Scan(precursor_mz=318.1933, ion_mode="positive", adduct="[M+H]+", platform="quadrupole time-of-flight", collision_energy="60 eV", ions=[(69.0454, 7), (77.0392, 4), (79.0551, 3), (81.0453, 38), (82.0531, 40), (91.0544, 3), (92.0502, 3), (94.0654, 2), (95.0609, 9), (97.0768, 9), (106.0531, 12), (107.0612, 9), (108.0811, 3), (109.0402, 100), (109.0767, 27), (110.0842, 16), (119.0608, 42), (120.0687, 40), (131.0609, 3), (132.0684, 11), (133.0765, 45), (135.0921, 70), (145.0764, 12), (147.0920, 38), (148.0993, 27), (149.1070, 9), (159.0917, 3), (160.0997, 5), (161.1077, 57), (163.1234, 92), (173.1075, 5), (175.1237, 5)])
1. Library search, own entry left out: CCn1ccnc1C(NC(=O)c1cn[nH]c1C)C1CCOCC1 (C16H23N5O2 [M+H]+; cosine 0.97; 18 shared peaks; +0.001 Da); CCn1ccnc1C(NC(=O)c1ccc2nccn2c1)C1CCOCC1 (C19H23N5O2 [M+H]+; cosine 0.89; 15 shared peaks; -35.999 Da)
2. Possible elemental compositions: C13H24FN5O3 (-0.9 ppm), C16H23N5O2 (+2.7 ppm), C13H27ClF3N3 (+4.6 ppm), C13H27N5O2S (-8.0 ppm); 15 CHNOPSFCl formulas within 10 ppm
3. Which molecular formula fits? C16H23N5O2
4. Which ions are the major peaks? 163.1234 C10H15N2+, 161.1077 C10H13N2+, 135.0921 C8H11N2+, 133.0765 C8H9N2+, 120.0687 C7H8N2+, 119.0608 C7H7N2+, 109.0402 C5H5N2O+, 82.0531 C4H6N2+
5. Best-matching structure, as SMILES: CCn1ccnc1C(NC(=O)c1cnn(C)c1)C1CCOCC1
